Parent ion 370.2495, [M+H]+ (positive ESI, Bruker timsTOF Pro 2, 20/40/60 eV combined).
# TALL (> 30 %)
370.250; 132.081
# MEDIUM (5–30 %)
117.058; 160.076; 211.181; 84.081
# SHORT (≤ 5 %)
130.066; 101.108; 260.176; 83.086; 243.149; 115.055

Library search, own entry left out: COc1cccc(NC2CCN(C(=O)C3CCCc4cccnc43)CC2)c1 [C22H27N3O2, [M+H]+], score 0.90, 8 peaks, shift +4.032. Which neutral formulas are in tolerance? C22H31N3O2 (+1.6 ppm), C12H29F2N9O2 (+2.7 ppm), C12H32FN9OS (-3.3 ppm), C19H32F5N (-8.8 ppm), C18H27N9 (+8.9 ppm); 32 CHNOPSFCl formulas within 10 ppm. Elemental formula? C22H31N3O2. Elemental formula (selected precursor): C22H32N3O2+. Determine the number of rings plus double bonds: 9. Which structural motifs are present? amide, pyridine, piperidine. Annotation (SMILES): O=C(NC1CCN(C(=O)C2CCCc3cccnc32)CC1)C1CCCCC1.
